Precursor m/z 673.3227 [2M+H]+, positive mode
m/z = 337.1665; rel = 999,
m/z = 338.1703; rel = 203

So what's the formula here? C19H20N4O2. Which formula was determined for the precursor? C38H41N8O4+. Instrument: Bruker timsTOF Pro 2. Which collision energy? 20 eV. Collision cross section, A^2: 254.7.
